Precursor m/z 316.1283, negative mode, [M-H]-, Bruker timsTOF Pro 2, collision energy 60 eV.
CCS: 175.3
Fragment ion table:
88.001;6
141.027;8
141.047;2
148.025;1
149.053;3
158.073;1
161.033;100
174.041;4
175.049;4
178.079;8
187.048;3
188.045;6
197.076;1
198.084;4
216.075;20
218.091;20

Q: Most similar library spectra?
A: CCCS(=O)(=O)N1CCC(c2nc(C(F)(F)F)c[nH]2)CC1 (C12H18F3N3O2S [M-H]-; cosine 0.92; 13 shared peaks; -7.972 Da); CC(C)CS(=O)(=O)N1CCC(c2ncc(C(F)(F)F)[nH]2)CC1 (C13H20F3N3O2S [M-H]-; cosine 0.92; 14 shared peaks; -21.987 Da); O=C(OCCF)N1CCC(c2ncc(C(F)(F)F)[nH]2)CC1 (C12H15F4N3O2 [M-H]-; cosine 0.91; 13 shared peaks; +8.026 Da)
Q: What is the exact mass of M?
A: 317.1351
Q: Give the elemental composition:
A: C14H18F3N3O2
Q: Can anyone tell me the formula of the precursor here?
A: C14H17F3N3O2-
Q: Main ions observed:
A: 218.091 C9H11F3N3-, 216.075 C9H9F3N3-, 198.084 C9H10F2N3-, 188.045 C7H5F3N3-, 178.079 C9H9FN3-, 174.041 C7H5F3N2-, 161.033 C6H4F3N2-, 141.027 C6H3F2N2-
Q: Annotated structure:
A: O=C(OCC1CC1)N1CCC(c2ncc(C(F)(F)F)[nH]2)CC1
